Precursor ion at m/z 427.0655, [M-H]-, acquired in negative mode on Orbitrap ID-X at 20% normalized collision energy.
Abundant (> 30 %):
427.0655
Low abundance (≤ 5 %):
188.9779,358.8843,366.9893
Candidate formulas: C13H21Cl2F3N2O6 (-0.2 ppm), C18H16N6O3S2 (+0.6 ppm), C21H12F4N4S (+2.1 ppm), C16H23Cl2FN2O4S (-2.8 ppm), C17H21ClN4O3S2 (-3.7 ppm); 163 CHNOPSFCl formulas within 5 ppm. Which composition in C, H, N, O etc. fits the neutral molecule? C17H21ClN4O3S2. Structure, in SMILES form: Cc1c(Cl)cccc1S(=O)(=O)Nc1nc(CC(=O)N2CCN(C)CC2)cs1.
